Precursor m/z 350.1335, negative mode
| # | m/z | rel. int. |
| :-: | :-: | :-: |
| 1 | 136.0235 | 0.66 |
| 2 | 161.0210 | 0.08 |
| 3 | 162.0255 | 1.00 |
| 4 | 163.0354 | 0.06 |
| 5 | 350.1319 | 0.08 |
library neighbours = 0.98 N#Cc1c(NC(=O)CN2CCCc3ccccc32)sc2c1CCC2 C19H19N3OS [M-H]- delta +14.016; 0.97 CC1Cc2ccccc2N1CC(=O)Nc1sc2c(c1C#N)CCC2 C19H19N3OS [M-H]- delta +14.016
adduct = [M-H]-
candidate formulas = C20H21N3OS (+0.7 ppm), C14H26ClN3O3S (+6.9 ppm), C10H24F3N5OS2 (+9.5 ppm), C13H22FN3O7 (-9.7 ppm); 63 CHNOPSFCl formulas within 10 ppm
formula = C20H21N3OS
fragments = 163.0354 C8H7N2S-; 161.0210 C8H5N2S-; 136.0235 C7H6NS-
rdbe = 12
groups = amide, aniline nitrogen, nitrile, benzene ring, thiophene
smiles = Cc1ccc2c(c1)CCCN2CC(=O)Nc1sc2c(c1C#N)CCC2
instrument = Bruker timsTOF Pro 2
collision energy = 40 eV
ccs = 192.0
